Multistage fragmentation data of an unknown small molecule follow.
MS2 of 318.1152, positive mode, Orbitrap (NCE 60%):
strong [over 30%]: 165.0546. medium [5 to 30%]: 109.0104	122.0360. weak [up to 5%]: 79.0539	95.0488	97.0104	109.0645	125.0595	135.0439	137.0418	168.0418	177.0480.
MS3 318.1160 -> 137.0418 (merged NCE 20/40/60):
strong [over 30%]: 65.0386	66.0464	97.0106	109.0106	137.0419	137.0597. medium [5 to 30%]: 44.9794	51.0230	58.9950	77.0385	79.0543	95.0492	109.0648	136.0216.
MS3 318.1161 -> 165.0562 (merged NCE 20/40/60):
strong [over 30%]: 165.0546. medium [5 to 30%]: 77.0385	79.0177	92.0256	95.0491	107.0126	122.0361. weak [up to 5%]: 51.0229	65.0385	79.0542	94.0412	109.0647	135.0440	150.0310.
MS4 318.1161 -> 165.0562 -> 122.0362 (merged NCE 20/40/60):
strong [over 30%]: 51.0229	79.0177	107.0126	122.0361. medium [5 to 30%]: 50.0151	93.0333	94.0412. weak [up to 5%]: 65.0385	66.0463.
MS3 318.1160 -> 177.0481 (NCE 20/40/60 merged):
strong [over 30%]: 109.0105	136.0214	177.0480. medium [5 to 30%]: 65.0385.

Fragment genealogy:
C17H20NO3S+ -(C9H11NO3)-> C8H9S+
C17H20NO3S+ -(C5H13O3S)-> C12H7N+
Question: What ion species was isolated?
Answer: [M+H]+
Question: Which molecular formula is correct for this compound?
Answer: C17H19NO3S
Question: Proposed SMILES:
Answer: COc1ccc(C(=O)NCC2(c3ccsc3)CC2)c(OC)c1
